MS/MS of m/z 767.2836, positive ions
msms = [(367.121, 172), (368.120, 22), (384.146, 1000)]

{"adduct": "[2M+H]+", "formula": "C22H17N5O2", "name": "N-(4-carbamoylphenyl)-1-phenyl-3-(pyridin-3-yl)-1H-pyrazole-4-carboxamide", "smiles": "NC(=O)c1ccc(NC(=O)c2cn(-c3ccccc3)nc2-c2cccnc2)cc1", "instrument": "Bruker timsTOF Pro 2", "collision_energy": "40 eV", "ccs": "277.9"}
